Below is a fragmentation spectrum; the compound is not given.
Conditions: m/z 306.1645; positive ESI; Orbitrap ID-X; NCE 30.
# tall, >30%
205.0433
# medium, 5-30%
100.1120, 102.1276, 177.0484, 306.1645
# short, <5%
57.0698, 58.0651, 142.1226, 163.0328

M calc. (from [M+H]+): 306.1645 - 1.0073 = 305.1572 Da
Candidates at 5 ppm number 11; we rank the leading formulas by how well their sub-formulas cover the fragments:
C16H23N3OS +3.4 ppm, 100%
C15H25ClFNO2 +4.7 ppm, 100%
C10H22F3N3O4 +3.2 ppm, 99%
C12H23N3O6 -4.8 ppm, 25%
C8H19F4N7O -4.9 ppm, 25%
No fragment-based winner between C16H23N3OS and C15H25ClFNO2; C16H23N3OS is assigned (+3.4 ppm, RDBE 7).
Fragment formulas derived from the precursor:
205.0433 C10H9N2OS+, loss of C6H15N
177.0484 C9H9N2S+, loss of C7H15NO
102.1276 C6H16N+, loss of C10H8N2OS
100.1120 C6H14N+, loss of C10H10N2OS
Each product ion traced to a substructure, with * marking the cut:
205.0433 *C(=O)CSc1nc2ccc(C)cc2[nH]1
177.0484 *CSc1nc2ccc(C)cc2[nH]1
102.1276 *N(C(C)C)C(C)C
100.1120 *N(C(C)C)C(C)C
All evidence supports C16H23N3OS with the connectivity Cc1ccc2nc(SCC(=O)N(C(C)C)C(C)C)[nH]c2c1.
